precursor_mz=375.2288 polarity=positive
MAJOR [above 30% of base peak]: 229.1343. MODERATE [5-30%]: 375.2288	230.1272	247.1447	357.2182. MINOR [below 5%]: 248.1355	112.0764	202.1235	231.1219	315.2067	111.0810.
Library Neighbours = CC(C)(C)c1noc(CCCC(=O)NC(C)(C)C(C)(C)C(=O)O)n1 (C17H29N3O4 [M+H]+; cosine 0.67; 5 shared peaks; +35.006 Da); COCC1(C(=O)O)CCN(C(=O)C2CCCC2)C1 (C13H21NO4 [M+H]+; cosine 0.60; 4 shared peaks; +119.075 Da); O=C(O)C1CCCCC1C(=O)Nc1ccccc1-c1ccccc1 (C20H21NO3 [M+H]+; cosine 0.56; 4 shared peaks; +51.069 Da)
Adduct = [M+H]+
Formula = C21H30N2O4
Precursor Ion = C21H31N2O4+
Smiles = CCC(CC)(CC(=O)O)NC(=O)C1CCCN(C(=O)Cc2ccccc2)C1
Name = 3-ethyl-3-{[1-(2-phenylacetyl)piperidin-3-yl]formamido}pentanoic acid
Instrument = Bruker timsTOF Pro 2
Collision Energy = 20 eV
Ccs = 186.7
